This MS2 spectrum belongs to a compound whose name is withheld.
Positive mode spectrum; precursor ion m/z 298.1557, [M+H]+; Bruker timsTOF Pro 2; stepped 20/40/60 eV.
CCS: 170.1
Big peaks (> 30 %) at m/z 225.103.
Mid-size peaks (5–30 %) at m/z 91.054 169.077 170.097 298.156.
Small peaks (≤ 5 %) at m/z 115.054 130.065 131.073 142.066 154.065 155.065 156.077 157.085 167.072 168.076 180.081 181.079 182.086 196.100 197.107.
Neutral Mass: 297.1477
Precursor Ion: C17H20N3O2+
Fragments: 225.103 C14H13N2O+, 169.077 C11H9N2+, 91.054 C7H7+
Formula: C17H19N3O2
Rdbe: 10
Groups: amide; benzene ring; pyrazole
Smiles: Cc1ccccc1-n1nc(C(=O)N2CCOC2)c2c1CCC2
